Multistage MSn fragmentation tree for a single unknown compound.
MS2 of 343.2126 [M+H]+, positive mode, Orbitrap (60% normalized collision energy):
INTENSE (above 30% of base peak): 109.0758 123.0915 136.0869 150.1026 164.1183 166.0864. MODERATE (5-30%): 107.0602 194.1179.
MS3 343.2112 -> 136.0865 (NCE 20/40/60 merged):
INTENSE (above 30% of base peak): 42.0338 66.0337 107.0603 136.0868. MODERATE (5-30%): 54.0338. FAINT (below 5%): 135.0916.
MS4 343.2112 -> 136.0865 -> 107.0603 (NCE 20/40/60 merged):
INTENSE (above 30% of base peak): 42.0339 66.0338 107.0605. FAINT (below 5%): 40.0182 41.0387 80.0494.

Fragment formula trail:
C19H27N4O2+ -(C12H17NO2)-> C7H10N3+ -(CH3N)-> C6H7N2+
FORMULA	C19H26N4O2
SMILES	COc1cc(OC)cc(N2CCCN(c3cc(C)nc(C)n3)CC2)c1
